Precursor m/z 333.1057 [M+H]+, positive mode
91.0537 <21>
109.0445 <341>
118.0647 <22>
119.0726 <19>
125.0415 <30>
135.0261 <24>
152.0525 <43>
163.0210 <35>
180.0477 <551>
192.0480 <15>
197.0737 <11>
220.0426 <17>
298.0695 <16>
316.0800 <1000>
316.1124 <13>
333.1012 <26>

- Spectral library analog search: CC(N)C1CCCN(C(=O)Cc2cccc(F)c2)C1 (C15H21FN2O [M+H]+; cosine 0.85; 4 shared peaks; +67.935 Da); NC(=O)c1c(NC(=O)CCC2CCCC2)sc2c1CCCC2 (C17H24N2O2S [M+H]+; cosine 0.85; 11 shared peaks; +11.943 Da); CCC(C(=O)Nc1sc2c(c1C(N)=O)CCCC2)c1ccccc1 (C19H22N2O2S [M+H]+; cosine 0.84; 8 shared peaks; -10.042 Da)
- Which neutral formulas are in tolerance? C13H26Cl2O3S (+1.4 ppm), C9H16ClF3N6O2 (+2.7 ppm), C17H17FN2O2S (-3.2 ppm), C15H11F3N6 (-3.9 ppm), C10H22FN2O5PS (+4.0 ppm); 41 CHNOPSFCl formulas within 5 ppm
- Molecular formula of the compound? C17H17FN2O2S
- Can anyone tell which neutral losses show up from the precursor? H3N (ammonia) to 316.0800
- Structure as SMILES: NC(=O)c1c(NC(=O)Cc2ccc(F)cc2)sc2c1CCCC2
- MS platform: Orbitrap ID-X
- Energy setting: stepped or merged NCE 20/30/60
